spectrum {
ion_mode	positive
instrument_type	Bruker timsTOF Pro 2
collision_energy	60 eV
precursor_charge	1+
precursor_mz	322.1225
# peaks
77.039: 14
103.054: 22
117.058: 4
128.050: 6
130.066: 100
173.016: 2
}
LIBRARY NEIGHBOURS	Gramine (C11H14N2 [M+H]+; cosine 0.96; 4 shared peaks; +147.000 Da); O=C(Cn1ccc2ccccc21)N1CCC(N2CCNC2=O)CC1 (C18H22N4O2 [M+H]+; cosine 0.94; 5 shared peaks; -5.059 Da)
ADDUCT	[M+H]+
FORMULA	C15H19N3O3S
FRAGMENTS	130.066 C9H8N+; 128.050 C9H6N+; 77.039 C6H5+
DIAGNOSTIC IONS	77.039 = phenyl
RDBE	8
SMILES	CS(=O)(=O)N1CCN(C(=O)Cn2ccc3ccccc32)CC1
